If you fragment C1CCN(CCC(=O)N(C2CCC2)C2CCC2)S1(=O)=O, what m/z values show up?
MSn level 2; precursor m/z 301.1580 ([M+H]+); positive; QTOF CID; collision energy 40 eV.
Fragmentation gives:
mz = np.array([180.139, 134.028, 126.128, 126.092])
relInt = np.array([4, 100, 10, 7])
annotation = ["C11H18NO+", "C4H8NO2S+", "C8H16N+", "C7H12NO+"]
Collision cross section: 167.0
